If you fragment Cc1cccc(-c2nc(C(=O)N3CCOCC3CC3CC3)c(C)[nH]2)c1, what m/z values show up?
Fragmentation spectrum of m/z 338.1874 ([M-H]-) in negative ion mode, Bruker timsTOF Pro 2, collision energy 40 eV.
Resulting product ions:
# dominant, > 30 %
171.0930 [C11H11N2-]
# intermediate, 5–30 %
170.0850 [C11H10N2-] / 215.0829 [C12H11N2O2-] / 240.1143 [C14H14N3O-] / 258.1250 [C14H16N3O2-] / 338.1876 [C20H24N3O2-]
# minor, ≤ 5 %
196.0879 [C12H10N3-] / 294.1607 [C18H20N3O-] / 308.1767 [C19H22N3O-]
Collision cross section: 188.3
